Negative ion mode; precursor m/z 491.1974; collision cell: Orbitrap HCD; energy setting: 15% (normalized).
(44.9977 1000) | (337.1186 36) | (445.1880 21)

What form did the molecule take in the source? [M+HCOO]-. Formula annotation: C22H30N4O4S. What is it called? N-CYCLOHEXYL-1-[4-(5-ETHYL-1,2,4-OXADIAZOL-3-YL)BENZENESULFONYL]PIPERIDINE-4-CARBOXAMIDE. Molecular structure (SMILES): C(=O)(NC1CCCCC1)C1CCN(S(=O)(=O)c2ccc(-c3noc(CC)n3)cc2)CC1.
